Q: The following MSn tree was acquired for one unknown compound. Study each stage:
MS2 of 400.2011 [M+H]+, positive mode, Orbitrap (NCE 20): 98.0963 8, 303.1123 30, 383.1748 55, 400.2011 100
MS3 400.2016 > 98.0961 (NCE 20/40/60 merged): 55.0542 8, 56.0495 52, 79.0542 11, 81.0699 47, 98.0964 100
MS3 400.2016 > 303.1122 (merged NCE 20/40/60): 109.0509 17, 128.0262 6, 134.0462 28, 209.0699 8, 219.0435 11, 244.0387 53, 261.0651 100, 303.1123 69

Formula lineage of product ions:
C20H27ClN7+ -(C14H15ClN6)-> C6H12N+
C20H27ClN7+ -(C6H11N)-> C14H16ClN6+
formula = C20H26ClN7
smiles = CC(C)n1cnc2c(Nc3cccc(Cl)c3)nc(NC3CCCCC3N)nc21
